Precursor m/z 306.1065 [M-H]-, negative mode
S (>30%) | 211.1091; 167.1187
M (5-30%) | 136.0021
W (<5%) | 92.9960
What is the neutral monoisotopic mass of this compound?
307.1144
Deduce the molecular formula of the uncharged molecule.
C12H16F3N3O3
Resolved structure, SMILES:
CC1COCCN1CCNC(=O)c1conc1C(F)(F)F
MS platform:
Bruker timsTOF Pro 2
Collision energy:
20/40/60 eV combined
Collision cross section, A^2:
174.5
